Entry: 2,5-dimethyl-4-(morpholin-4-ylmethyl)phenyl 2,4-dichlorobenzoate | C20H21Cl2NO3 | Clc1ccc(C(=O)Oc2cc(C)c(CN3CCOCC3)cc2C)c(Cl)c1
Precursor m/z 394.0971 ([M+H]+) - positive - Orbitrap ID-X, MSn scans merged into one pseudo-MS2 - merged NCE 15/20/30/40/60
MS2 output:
strong (>30%): 307.0290 [C16H13Cl2O2+] 172.9556 [C7H3Cl2O+] 108.9839 [C6H2Cl+]
medium (5-30%): 394.0975 [C20H22Cl2NO3+] 162.9712 [C6H5Cl2O+] 86.9632 74.0150 [C6H2+]
